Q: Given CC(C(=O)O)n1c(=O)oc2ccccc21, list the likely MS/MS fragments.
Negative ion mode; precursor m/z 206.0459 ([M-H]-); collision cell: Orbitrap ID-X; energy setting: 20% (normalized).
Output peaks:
abundant | 134.0247 134.0608 162.0558
less abundant | 118.0660
